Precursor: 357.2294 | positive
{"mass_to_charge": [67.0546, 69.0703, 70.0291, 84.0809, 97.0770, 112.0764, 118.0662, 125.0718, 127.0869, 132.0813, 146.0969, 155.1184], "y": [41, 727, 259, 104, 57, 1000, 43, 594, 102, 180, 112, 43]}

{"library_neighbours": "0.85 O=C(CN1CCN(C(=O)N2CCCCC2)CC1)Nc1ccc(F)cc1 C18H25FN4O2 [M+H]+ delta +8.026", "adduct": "[M+H]+", "neutral_mass": "356.2212", "formula": "C20H28N4O2", "precursor_ion": "C20H29N4O2+", "smiles": "O=C(N1CCCCC1)N1CCN(CC(=O)N2CCc3ccccc32)CC1", "instrument": "Bruker timsTOF Pro 2", "collision_energy": "60 eV", "ccs": "196.5"}
